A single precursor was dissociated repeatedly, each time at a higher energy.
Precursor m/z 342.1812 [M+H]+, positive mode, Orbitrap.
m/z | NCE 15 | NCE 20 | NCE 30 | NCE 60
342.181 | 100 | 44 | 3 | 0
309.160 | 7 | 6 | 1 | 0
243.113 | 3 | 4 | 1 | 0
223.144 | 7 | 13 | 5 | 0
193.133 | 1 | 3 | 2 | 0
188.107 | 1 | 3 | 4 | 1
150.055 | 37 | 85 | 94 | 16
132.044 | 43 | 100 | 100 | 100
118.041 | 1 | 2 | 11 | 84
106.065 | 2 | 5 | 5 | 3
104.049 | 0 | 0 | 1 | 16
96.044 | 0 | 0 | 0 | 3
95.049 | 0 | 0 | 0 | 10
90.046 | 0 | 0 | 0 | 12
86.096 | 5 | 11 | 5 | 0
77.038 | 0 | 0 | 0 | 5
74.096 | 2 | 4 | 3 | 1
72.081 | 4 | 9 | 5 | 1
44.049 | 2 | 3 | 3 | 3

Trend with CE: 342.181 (C19H24N3O3+) dominant early, 132.044 (C8H6NO+) dominant late.
Q: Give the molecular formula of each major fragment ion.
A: 223.144 C12H19N2O2+; 150.055 C8H8NO2+; 132.044 C8H6NO+; 104.049 C7H6N+; 95.049 C6H7O+; 90.046 C7H6+; 86.096 C5H12N+
Q: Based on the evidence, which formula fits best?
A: C19H23N3O3
Q: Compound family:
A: Benzenoids > Benzene and substituted derivatives > N-phenylureas
Q: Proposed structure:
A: CCCCN(Cc1ccc(C(=O)NO)cc1)C(=O)Nc1ccccc1
Q: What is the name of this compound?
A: Nexturastat A
